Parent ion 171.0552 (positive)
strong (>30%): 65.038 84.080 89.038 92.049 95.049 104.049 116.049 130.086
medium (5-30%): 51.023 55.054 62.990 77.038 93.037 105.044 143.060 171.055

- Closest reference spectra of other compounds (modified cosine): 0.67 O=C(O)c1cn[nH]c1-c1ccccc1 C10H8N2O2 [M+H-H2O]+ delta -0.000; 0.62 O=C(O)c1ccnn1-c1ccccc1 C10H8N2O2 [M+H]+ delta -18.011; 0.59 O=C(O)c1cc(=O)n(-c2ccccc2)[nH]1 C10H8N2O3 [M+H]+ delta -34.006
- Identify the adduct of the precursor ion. [M+H-H2O]+
- Enter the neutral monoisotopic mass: 188.0586
- Formulas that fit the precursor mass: C10H8N2O2 (-0.5 ppm), C7H12ClF3 (+2.8 ppm), C5H9ClN6 (+4.1 ppm)
- What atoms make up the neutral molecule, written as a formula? C10H8N2O2
- Neutral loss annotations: CO (carbon monoxide) to 143.060
- RDBE: 8
- Putative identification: 1-Phenyl-1H-imidazole-4-carboxylic acid
- Annotation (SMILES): c1ccccc1-n1cnc(C(=O)O)c1
- MS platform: Orbitrap ID-X
- Energy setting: merged NCE 20/45/60
